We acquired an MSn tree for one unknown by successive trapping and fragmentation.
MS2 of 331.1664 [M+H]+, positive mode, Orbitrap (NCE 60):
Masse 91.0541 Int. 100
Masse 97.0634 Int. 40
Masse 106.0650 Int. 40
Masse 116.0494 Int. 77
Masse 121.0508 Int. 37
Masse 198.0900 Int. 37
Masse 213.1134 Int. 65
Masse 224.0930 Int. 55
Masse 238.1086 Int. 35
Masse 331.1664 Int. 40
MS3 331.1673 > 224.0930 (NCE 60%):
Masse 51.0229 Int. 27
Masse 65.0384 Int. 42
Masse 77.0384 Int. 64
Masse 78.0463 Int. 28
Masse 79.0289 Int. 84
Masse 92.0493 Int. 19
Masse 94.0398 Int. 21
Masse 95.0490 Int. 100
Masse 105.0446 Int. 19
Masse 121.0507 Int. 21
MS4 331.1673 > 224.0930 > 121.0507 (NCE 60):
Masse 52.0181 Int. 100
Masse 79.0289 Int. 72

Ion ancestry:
C19H19N6+ -(C7H9N)-> C12H10N5+
FORMULA	C19H18N6
SMILES	Cc1ccccc1Nc1nc(Nc2ccccc2)nc2c1cnn2C
